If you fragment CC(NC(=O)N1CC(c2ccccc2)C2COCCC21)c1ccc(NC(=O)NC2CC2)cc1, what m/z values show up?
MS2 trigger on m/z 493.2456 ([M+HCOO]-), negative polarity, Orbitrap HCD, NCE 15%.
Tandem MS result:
44.9977	100
118.0658	3
201.1026	19
245.1289	21
447.2401	77
493.2460	4
